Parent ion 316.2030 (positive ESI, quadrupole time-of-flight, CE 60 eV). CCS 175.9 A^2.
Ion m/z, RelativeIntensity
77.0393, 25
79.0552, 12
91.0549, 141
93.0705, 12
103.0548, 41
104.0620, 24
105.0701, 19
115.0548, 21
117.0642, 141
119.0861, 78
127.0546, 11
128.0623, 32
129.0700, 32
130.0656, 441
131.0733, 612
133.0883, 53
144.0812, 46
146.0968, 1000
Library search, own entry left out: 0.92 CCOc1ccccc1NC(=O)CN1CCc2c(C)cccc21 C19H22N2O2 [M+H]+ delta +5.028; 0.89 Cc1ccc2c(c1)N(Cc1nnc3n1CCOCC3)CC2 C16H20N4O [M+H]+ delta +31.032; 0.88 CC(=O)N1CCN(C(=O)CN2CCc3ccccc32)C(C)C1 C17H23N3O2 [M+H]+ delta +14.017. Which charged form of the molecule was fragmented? [M+H]+. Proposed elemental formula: C18H25N3O2. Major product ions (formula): 146.0968 C10H12N+, 144.0812 C10H10N+, 133.0883 C9H11N+, 131.0733 C9H9N+, 130.0656 C9H8N+, 119.0861 C9H11+, 103.0548 C8H7+, 91.0549 C7H7+. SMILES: c1ccc(C)c2c1CCN2CC(=O)N1CCCC(NC(C)=O)C1.
